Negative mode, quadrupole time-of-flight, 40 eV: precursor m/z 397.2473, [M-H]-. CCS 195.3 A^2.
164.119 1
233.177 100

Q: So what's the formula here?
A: C20H30N8O
Q: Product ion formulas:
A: 233.177 C13H21N4-
Q: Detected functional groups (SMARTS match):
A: urea, piperidine
Q: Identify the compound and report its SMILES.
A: O=C(NCc1nnc2n1CCC2)N1CCCC(c2n[nH]c(C3CCCCC3)n2)C1
